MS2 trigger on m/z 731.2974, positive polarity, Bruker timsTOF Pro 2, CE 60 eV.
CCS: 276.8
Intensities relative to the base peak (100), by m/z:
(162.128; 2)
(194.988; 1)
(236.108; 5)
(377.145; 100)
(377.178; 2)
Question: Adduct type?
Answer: [2M+Na]+
Question: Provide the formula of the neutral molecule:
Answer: C16H26N4OS2
Question: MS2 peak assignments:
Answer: 236.108 C11H19NNaOS+
Question: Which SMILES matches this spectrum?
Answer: CC(C)N(C(=O)CSc1nnc(NC2CC2)s1)C1CCCCC1
